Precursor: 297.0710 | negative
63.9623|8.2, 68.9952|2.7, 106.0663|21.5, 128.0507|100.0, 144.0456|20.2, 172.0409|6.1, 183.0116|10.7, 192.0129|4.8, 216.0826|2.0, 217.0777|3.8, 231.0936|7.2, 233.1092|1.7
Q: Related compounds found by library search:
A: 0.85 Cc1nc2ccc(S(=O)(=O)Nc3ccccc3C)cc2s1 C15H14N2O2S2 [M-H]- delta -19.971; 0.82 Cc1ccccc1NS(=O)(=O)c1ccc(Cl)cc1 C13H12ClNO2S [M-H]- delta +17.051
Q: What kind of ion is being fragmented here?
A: [M-H]-
Q: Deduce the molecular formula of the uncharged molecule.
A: C16H14N2O2S
Q: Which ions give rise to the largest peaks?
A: 128.0507 C9H6N-; 106.0663 C7H8N-; 63.9623 O2S-
Q: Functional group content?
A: aniline nitrogen; sulfonamide; benzene ring; pyridine
Q: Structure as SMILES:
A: Cc1ccccc1NS(=O)(=O)c1cccc2ncccc12
Q: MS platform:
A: Orbitrap ID-X
Q: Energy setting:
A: NCE 60
